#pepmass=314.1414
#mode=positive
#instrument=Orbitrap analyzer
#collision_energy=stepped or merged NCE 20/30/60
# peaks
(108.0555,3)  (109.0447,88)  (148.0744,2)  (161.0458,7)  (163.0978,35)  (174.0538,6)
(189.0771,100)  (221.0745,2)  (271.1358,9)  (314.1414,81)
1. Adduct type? [M+H]+
2. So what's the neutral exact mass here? 313.1339
3. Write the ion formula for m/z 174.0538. C8H6N4O+
4. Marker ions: 109.0447 = fluorobenzyl
5. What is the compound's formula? C16H16FN5O
6. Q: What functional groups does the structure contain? urea, benzene ring, pyridine, aryl fluoride
7. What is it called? 3-{2-ETHYL-[1,2,4]TRIAZOLO[1,5-A]PYRIDIN-8-YL}-1-[(4-FLUOROPHENYL)METHYL]UREA
8. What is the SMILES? CCc1nc2c(NC(=O)NCc3ccc(F)cc3)cccn2n1
